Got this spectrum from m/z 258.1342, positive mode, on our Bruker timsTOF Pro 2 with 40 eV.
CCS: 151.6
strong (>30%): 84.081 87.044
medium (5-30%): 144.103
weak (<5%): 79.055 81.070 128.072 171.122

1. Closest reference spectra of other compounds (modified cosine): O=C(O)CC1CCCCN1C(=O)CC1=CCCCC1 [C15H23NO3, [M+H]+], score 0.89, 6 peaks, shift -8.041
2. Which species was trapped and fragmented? [M+H]+
3. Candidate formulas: C13H23NS2 (-1.0 ppm), C12H19NO5 (+2.3 ppm), C10H16FN5O2 (-7.3 ppm), C13H20FNOS (+7.6 ppm); 11 CHNOPSFCl formulas within 10 ppm
4. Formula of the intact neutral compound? C12H19NO5
5. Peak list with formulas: 144.103 C7H14NO2+; 128.072 C6H10NO2+; 87.044 C4H7O2+; 84.081 C5H10N+
6. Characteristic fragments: 84.081 = tetrahydropyridinium (piperidine type)
7. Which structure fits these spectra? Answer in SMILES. O=C(O)CC1CCCCN1C(=O)C1COCCO1
